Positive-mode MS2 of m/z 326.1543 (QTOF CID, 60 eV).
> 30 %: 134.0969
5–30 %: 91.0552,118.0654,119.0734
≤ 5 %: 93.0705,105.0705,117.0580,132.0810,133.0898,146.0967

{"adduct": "[M+H]+", "neutral_mass": "325.1460", "precursor_ion": "C15H24N3O3S+", "fragments": "134.0969 C9H12N+; 119.0734 C8H9N+; 118.0654 C8H8N+; 91.0552 C7H7+", "formula": "C15H23N3O3S", "rdbe": "6", "groups": "aniline nitrogen, sulfonamide, benzene ring, piperazine, morpholine", "smiles": "Cc1cccc(N2CCN(S(=O)(=O)N3CCOCC3)CC2)c1", "name": "4-{[4-(3-methylphenyl)piperazin-1-yl]sulfonyl}morpholine"}
